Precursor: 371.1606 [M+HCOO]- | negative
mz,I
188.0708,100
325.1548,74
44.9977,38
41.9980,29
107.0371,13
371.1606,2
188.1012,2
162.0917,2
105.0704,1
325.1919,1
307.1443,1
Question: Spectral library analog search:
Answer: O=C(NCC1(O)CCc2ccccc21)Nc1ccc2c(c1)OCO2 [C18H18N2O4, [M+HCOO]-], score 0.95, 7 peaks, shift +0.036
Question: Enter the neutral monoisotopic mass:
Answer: 326.1630
Question: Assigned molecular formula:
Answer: C19H22N2O3
Question: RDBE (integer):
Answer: 10
Question: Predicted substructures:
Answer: alcohol; urea; benzene ring
Question: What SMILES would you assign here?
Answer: c1cc(NC(=O)NCC2(O)Cc3ccccc3C2)ccc1OCC
Question: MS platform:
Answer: Orbitrap ID-X
Question: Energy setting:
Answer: NCE 15/20/60 merged
